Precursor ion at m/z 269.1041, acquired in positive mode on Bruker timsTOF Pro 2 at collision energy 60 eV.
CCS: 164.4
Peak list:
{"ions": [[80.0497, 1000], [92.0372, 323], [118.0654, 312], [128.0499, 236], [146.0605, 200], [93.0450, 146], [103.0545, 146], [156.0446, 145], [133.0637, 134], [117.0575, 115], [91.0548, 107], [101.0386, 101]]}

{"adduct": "[M+H]+", "formula": "C14H12N4O2", "smiles": "Cc1nnc2ccc(C(=O)Nc3ccccc3O)cn12", "name": "N-(2-hydroxyphenyl)-3-methyl-[1,2,4]triazolo[4,3-a]pyridine-6-carboxamide"}
